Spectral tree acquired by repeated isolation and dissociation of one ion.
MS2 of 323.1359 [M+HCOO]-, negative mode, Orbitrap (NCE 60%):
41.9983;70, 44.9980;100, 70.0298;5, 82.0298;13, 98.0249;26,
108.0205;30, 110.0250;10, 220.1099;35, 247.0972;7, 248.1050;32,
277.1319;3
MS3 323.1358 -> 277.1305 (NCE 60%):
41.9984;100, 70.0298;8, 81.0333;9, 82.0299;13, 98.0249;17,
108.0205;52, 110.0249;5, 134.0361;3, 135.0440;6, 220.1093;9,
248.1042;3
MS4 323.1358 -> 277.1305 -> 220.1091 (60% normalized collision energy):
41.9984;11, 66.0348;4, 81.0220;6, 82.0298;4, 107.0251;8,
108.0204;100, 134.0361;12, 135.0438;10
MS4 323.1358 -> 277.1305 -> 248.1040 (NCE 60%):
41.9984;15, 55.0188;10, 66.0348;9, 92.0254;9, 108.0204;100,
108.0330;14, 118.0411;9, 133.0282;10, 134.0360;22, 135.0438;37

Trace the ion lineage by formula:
C14H19N4O5- -(CH2O2)-> C13H17N4O3- -(C2H3NO)-> C11H14N3O2-
C14H19N4O5- -(CH2O2)-> C13H17N4O3- -(CH3N)-> C12H14N3O3-
Formula	C13H18N4O3
Smiles	O=C1CC(C(=O)Nc2cnn(CC3CCCO3)c2)CN1
